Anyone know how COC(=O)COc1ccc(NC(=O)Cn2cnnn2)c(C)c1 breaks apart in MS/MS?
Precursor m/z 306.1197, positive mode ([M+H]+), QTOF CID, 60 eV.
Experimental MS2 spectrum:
strong (>30%): 77.0383 [C6H5+] 91.0544 [C7H7+] 93.0572 [C6H7N+] 106.0651 [C7H8N+] 116.0497 [C8H6N+] 118.0656 [C8H8N+] 119.0605 120.0683 131.0612 134.0607 [C8H8NO+]
medium (5-30%): 79.0542 [C6H7+] 93.0703 [C7H9+] 104.0493 [C7H6N+] 117.0572 [C8H7N+] 122.0599 [C7H8NO+] 148.0626
Collision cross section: 160.4
